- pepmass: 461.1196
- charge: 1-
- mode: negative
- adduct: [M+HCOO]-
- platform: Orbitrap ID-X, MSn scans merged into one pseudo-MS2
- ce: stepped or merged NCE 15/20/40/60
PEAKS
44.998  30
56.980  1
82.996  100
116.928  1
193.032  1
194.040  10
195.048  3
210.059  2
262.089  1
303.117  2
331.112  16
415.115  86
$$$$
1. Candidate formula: C21H24N2O3S2
2. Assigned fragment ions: 415.115 C21H23N2O3S2-, 331.112 C17H19N2O3S-, 194.040 C10H10O2S-, 82.996 C4H3S-
3. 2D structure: O=C(NC1CC2CC1CN2S(=O)(=O)c1ccc2c(c1)CCCC2)c1cccs1
